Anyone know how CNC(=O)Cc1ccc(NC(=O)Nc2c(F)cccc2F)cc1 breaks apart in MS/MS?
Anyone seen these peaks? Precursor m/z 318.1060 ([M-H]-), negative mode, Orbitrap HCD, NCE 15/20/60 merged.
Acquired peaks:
mz,intensity,formula
189.0662,27,C10H9N2O2-
163.0870,100,C9H11N2O-
133.0524,2,C8H7NO-
132.0449,28,C8H6NO-
128.0310,26,C6H4F2N-
122.0604,6,C7H8NO-
106.0655,5,C7H8N-
58.0292,2,C2H4NO-
